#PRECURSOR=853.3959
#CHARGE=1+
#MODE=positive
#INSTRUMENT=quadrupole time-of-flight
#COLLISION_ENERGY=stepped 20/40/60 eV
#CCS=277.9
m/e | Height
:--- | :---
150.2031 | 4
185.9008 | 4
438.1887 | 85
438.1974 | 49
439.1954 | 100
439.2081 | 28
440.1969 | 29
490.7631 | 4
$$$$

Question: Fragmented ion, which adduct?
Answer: [2M+Na]+
Question: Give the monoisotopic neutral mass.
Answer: 415.2042
Question: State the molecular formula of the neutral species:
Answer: C21H29N5O2S
